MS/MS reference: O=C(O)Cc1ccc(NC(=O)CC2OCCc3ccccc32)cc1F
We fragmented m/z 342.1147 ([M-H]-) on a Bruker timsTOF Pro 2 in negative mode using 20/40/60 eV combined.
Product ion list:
> 30 % | 124.0570 [C7H7FN-]; 166.0648; 298.1275 [C18H17FNO2-]
